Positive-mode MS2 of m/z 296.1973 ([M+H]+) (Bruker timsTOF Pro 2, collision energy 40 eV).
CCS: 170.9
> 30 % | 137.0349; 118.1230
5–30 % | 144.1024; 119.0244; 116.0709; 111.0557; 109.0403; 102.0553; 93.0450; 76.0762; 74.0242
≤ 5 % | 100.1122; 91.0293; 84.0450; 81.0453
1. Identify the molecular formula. C15H25N3O3
2. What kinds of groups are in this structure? alcohol; urea; pyridine
3. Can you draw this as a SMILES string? CC(C)Oc1ncccc1NC(=O)N(CCCO)C(C)C
4. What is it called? 3-(3-hydroxypropyl)-3-(propan-2-yl)-1-[2-(propan-2-yloxy)pyridin-3-yl]urea
